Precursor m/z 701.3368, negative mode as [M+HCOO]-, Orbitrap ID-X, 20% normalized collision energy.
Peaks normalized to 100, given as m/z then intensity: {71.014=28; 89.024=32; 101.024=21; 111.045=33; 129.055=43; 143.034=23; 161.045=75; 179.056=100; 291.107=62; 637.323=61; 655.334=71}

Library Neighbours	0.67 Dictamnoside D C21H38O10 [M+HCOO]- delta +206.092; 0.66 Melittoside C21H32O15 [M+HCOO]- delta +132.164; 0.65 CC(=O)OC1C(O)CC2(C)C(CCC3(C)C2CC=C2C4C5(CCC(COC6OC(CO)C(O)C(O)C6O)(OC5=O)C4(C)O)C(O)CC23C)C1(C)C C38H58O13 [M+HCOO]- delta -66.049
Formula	C33H52O13
Fragments	655.334 C33H51O13-; 179.056 C6H11O6-; 161.045 C6H9O5-
Rdbe	8
Class	Steroids and steroid derivatives / Steroidal glycosides
Smiles	C1C2=CCC3C4CC(O)C(C(C)(O)C(=O)C5CC5(CO)COC5OC(CO)C(O)C(O)C5O)C4(C)CC(O)C3C2(C)C(O)CC1O
